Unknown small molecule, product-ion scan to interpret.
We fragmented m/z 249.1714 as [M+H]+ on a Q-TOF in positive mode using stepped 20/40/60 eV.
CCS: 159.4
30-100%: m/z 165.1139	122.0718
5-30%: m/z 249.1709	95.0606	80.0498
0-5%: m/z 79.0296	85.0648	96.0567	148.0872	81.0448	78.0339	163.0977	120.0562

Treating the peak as [M+H]+ leaves a neutral of 249.1714 - 1.0073 = 248.1641 Da.
Mass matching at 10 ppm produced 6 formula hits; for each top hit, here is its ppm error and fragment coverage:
C13H20N4O +1.7 ppm, 100%
C11H25N2O2P -5.0 ppm, 90%
C12H25ClN2O -5.7 ppm, 88%
C12H24O5 +7.1 ppm, 51%
Fragment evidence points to C13H20N4O; deviation +1.7 ppm, 6 rings plus double bonds.
Taking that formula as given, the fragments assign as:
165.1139 C8H13N4+, loss of C5H8O
122.0718 C6H8N3+, loss of C7H13NO
96.0567 C4H6N3+, loss of C9H15NO
95.0606 C5H7N2+, loss of C8H14N2O
85.0648 C5H9O+, loss of C8H12N4
80.0498 C5H6N+, loss of C8H15N3O
79.0296 C4H3N2+, loss of C9H18N2O
Substructure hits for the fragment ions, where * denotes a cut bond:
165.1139 *N1CCN(c2ncccn2)CC1
96.0567 *N(*)c1ncccn1
85.0648 *C(=O)CC(C)C
79.0296 *c1ncccn1
Solution: 3-methyl-1-[4-(pyrimidin-2-yl)piperazin-1-yl]butan-1-one (C13H20N4O), SMILES CC(C)CC(=O)N1CCN(c2ncccn2)CC1.
